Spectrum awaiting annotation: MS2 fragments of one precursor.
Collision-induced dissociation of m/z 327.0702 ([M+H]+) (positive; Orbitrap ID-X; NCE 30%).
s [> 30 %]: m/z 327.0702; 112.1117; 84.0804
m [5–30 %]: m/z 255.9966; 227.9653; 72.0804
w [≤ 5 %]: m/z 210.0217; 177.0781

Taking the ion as [M+H]+, the neutral mass is 327.0702 - 1.0073 = 326.0629 Da.
Allowing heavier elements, C14H19BrN2O2 fits at -0.2 ppm (RDBE 6).
Candidate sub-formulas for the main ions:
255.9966 C10H11BrNO2+, loss of pyrrolidine (C4H9N)
227.9653 C8H7BrNO2+, loss of C6H13N
112.1117 C7H14N+, loss of C7H6BrNO2
84.0804 C5H10N+, loss of C9H10BrNO2
72.0804 C4H10N+, loss of C10H10BrNO2
Pieces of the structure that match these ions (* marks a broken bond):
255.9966 *CCCNc1cc(Br)cc(C(=O)O)c1
227.9653 *CNc1cc(Br)cc(C(=O)O)c1
112.1117 *CCCN1CCCC1
84.0804 *CN1CCCC1
It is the C14H19BrN2O2 compound drawn as O=C(O)c1cc(Br)cc(NCCCN2CCCC2)c1.
